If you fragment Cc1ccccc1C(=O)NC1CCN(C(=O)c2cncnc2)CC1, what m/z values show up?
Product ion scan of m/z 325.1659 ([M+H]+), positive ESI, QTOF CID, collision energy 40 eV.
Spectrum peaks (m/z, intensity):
BIG PEAKS | 91.0547 [C7H7+], 119.0498 [C8H7O+]
MID-SIZE PEAKS | 107.0245 [C5H3N2O+]
Collision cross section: 256.9
